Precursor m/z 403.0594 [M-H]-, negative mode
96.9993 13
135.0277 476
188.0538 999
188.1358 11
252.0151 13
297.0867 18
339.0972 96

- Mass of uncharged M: 404.0665
- what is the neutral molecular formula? C19H17FN2O3S2
- What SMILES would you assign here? O=S(=O)(CC(=O)NCc1ccccc1F)Cc1csc(-c2ccccc2)n1
- MS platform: Bruker timsTOF Pro 2
- Which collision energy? 20/40/60 eV combined
- CCS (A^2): 193.2
